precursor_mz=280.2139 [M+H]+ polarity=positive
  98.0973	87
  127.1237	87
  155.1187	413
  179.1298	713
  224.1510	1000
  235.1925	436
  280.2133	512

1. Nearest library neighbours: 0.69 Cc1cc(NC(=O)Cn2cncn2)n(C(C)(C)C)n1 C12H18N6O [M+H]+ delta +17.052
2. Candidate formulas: C11H26FN5O2 (-1.5 ppm), C14H25N5O (+2.6 ppm), C13H29NO5 (+7.3 ppm), C11H29N5OS (-9.5 ppm); 6 CHNOPSFCl formulas within 10 ppm
3. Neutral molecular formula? C14H25N5O
4. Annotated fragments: 235.1925 C13H23N4+, 224.1510 C10H18N5O+, 179.1298 C9H15N4+
5. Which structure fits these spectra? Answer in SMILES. CC1(C(N)=O)CCCCN1Cc1ncnn1C(C)(C)C
6. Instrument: Bruker timsTOF Pro 2
7. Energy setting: 20 eV
8. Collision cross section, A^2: 166.2
